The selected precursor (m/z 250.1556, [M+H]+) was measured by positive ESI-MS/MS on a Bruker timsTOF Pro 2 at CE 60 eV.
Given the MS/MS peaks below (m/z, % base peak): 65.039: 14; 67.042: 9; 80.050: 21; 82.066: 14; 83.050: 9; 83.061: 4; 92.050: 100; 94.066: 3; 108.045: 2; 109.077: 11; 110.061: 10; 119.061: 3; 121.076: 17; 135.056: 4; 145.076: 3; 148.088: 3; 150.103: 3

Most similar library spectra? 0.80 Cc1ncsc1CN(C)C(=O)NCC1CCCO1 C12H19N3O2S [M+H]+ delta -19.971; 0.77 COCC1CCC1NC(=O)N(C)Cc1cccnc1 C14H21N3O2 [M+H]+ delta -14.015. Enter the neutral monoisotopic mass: 249.1477. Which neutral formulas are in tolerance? C13H19N3O2 (+2.4 ppm), C11H24NO3P (-4.2 ppm), C8H20ClN7 (+5.8 ppm); 5 CHNOPSFCl formulas within 10 ppm. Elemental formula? C13H19N3O2. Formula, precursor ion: C13H20N3O2+. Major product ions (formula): 121.076 C7H9N2+; 92.050 C6H6N+; 80.050 C5H6N+. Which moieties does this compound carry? amide, methoxy, secondary amine, pyridine, pyrrolidine. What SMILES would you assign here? C1CC(COC)(C(=O)Nc2cccc(C)n2)CN1.
